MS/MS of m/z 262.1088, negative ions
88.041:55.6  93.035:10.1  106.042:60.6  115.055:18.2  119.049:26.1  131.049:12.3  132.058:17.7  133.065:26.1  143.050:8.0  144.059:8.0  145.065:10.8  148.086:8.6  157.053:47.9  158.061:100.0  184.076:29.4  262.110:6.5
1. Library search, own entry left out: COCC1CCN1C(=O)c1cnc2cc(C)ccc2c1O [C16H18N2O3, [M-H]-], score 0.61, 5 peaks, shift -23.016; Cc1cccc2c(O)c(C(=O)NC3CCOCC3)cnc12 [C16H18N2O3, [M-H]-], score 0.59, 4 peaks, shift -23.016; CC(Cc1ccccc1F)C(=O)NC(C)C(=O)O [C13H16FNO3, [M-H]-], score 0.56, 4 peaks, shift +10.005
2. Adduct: [M-H]-
3. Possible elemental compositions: C14H17NO4 (+1.2 ppm), C7H14FN7O3 (+7.1 ppm), C5H16F3N7S (+7.9 ppm); 14 CHNOPSFCl formulas within 10 ppm
4. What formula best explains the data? C14H17NO4
5. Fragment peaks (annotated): 184.076 C12H10NO-; 158.061 C10H8NO-; 157.053 C10H7NO-; 106.042 C7H6O-; 88.041 C3H6NO2-
6. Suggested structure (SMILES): c1(OC)ccccc1C1CC1C(=O)NC(C)C(=O)O
7. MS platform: Bruker timsTOF Pro 2
8. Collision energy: 40 eV
9. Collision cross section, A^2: 166.1
